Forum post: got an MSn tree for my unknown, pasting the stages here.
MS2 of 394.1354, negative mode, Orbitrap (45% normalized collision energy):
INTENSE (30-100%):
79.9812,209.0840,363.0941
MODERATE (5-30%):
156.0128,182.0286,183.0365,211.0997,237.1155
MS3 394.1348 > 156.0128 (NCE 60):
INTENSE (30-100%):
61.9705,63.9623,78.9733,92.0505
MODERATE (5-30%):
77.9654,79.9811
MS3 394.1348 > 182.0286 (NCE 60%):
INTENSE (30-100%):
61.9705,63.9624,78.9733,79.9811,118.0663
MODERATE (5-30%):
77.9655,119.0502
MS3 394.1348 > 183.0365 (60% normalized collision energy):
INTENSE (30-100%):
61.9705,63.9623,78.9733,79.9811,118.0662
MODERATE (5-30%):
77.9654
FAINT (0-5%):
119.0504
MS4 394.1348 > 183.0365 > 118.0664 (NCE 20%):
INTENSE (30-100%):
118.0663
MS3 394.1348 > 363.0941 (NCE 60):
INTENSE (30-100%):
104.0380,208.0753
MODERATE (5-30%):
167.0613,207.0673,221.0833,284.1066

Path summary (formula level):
C20H20N5O2S- -(C14H14N4)-> C6H6NO2S-
C20H20N5O2S- -(C12H12N4)-> C8H8NO2S-
C20H20N5O2S- -(C12H11N4)-> C8H9NO2S- -(HO2S)-> C8H8N-
C20H20N5O2S- -(CH5N)-> C19H15N4O2S-
So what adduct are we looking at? [M-H]-
Based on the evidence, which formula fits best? C20H21N5O2S
Q: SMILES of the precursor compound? CC(Nc1nc(-c2cccnc2)nc2c1CCC2)c1cccc(S(N)(=O)=O)c1
